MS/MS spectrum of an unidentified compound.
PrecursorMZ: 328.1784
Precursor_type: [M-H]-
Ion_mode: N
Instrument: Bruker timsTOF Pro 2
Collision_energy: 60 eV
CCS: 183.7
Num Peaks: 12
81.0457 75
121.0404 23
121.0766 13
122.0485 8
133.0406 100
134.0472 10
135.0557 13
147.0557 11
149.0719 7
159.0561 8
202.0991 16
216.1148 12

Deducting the [M-H]- adduct from the precursor gives 328.1784 + 1.0073 = 329.1857 Da.
26 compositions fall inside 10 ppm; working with C17H23N5O2 (+1.5 ppm; RDBE 9).
Assigned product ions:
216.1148 C12H14N3O-, loss of C5H8N2O
202.0991 C11H12N3O-, loss of C6H10N2O
135.0557 C7H7N2O-, loss of C10H15N3O
133.0406 C7H5N2O-, loss of C10H17N3O
121.0766 C7H9N2-, loss of C10H13N3O2
121.0404 C6H5N2O-, loss of C11H17N3O
81.0457 C4H5N2-, loss of C13H17N3O2
Substructures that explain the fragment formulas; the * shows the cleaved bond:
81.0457 *n1cc(C)cn1
Answer: C17H23N5O2, Cc1cnn(C2CCN(C(=O)c3c[nH]nc3C3CCOCC3)C2)c1
